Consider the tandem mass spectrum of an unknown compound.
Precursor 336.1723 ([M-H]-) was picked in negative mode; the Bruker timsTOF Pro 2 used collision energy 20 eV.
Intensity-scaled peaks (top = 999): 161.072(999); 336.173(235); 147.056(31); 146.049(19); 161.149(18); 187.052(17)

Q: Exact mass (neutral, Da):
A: 337.1790
Q: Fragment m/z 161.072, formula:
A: C9H9N2O-
Q: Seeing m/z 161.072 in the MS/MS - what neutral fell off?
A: C11H13NO
Q: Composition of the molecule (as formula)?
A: C20H23N3O2
Q: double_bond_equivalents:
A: 11
Q: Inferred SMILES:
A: Cc1cc(C)n(CC(=O)NC(c2ccccc2)C(C)C)c(=O)c1C#N
